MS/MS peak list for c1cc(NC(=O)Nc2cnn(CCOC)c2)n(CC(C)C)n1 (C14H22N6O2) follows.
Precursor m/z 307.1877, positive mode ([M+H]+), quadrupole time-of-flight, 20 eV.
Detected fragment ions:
# peak_mz	I	label
84.0559	8	C3H6N3+
110.0354	8	C4H4N3O+
110.0719	2	C5H8N3+
140.1188	24	C7H14N3+
142.0984	53	C6H12N3O+
166.0981	63	C8H12N3O+
168.0775	32	C7H10N3O2+
251.1259	40	C10H15N6O2+
307.1889	100	C14H23N6O2+
